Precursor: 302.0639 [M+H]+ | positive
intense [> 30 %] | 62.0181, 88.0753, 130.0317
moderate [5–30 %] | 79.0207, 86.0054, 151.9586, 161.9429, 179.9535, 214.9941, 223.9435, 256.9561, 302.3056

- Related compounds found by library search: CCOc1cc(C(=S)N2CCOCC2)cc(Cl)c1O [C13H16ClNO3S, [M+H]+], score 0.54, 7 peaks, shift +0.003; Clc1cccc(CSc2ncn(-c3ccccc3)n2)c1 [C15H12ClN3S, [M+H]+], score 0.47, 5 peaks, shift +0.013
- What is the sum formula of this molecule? C11H15N3O3S2
- Which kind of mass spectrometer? Orbitrap ID-X
- Which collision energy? NCE 30%
